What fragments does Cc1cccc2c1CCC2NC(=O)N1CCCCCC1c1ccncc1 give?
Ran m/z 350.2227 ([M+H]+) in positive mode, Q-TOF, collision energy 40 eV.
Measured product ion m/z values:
91.055 4 C7H7+
116.063 2 C9H8+
131.086 45 C10H11+
175.124 100 C11H15N2+
203.119 2 C12H15N2O+
220.145 5 C12H18N3O+
